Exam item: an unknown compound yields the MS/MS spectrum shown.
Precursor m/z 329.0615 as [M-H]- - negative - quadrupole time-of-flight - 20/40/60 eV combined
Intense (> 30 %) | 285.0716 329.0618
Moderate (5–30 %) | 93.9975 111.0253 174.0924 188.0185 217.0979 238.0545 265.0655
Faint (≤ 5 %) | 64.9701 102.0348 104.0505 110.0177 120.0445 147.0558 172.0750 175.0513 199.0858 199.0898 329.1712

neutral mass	330.0686
formula	C13H15FN2O5S
rdbe	7
smiles	CNS(=O)(=O)c1cc(C(=O)N2CCC(C(=O)O)C2)ccc1F
name	1-[4-fluoro-3-(methylsulfamoyl)benzoyl]pyrrolidine-3-carboxylic acid
